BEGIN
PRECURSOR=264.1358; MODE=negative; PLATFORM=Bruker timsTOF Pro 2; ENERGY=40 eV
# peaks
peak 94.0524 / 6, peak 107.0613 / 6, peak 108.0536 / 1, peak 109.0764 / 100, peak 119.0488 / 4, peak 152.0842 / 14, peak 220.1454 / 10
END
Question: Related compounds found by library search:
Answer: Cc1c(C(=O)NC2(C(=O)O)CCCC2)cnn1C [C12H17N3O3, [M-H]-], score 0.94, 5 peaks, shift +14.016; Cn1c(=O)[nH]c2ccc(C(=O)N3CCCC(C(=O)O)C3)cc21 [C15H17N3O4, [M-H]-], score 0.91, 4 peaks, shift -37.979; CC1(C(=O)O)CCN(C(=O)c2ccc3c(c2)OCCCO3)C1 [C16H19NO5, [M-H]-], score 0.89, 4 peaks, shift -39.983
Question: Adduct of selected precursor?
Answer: [M-H]-
Question: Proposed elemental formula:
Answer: C13H19N3O3
Question: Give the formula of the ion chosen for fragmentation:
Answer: C13H18N3O3-
Question: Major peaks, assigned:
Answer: 220.1454 C12H18N3O-; 152.0842 C7H10N3O-; 109.0764 C6H9N2-
Question: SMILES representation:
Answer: Cc1nn(C)c(C)c1C(=O)N1CCC(C)(C(=O)O)C1
